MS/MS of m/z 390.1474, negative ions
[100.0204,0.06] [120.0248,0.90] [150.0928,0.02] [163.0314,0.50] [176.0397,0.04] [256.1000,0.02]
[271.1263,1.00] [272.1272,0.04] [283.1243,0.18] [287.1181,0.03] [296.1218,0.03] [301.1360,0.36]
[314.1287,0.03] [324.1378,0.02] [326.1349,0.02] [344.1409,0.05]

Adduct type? [M+HCOO]-. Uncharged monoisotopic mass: 345.1489. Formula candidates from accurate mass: C12H28ClN3O4S (+0.8 ppm), C18H20FN3O3 (+0.9 ppm), C14H29Cl2NO4 (+5.3 ppm), C11H17F2N9O2 (+5.4 ppm); 56 CHNOPSFCl formulas within 10 ppm. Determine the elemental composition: C18H20FN3O3. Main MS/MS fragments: 344.1409 C18H19FN3O3-, 301.1360 C17H18FN2O2-, 296.1218 C17H15FN3O-, 283.1243 C17H16FN2O-, 271.1263 C16H16FN2O-, 176.0397 C9H5FN2O-, 163.0314 C8H4FN2O-, 120.0248 C7H3FN-. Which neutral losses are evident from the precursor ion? CH2O2 (formic acid from the adduct) to 344.1409. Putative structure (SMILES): N#Cc1cc(C(=O)N2CCC(C3OCCC3C(N)=O)CC2)ccc1F. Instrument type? Bruker timsTOF Pro 2. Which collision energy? 40 eV. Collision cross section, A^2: 189.2.
